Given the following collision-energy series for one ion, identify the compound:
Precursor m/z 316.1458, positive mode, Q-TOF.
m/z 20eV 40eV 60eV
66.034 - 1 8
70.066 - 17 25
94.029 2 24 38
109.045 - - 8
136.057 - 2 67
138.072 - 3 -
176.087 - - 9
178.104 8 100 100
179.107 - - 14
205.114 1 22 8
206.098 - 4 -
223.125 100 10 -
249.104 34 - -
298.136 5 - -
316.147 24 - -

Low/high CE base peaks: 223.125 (C12H16FN2O+) / 178.104 (C11H13FN+).
Adduct	[M+H]+
Fragments	249.104 C13H14FN2O2+, 223.125 C12H16FN2O+, 205.114 C12H14FN2+, 178.104 C11H13FN+, 136.057 C8H7FN+, 94.029 C5H4NO+, 70.066 C4H8N+
Formula	C17H18FN3O2
Smiles	Cc1ccc(F)c(N2CCCC(NC(=O)c3ccc[nH]3)C2=O)c1
